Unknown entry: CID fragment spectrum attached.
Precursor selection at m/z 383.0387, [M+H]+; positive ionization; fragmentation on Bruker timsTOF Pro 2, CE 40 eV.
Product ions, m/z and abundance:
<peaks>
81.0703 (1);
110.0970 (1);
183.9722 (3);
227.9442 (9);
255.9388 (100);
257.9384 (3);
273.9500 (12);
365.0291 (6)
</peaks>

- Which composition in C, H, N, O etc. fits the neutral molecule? C17H16Cl2N2O2S
- Identity: 2-[2-(3,4-dichlorophenyl)-1,3-thiazole-4-carbonyl]-octahydrocyclopenta[c]pyrrol-4-ol
- 2D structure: O=C(c1csc(-c2ccc(Cl)c(Cl)c2)n1)N1CC2CCC(O)C2C1
